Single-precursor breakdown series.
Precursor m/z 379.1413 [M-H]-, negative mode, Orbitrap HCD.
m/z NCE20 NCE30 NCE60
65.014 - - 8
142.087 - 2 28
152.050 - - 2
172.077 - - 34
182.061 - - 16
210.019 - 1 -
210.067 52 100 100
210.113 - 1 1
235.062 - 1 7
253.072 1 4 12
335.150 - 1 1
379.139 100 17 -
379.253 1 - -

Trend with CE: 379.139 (C20H19N4O4-) dominant early, 210.067 (C12H8N3O-) dominant late.
formula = C20H20N4O4
smiles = OC(=O)C1CCCCC1NC(=O)c1c[nH]n2c(=O)cc(-c3ccccc3)nc12
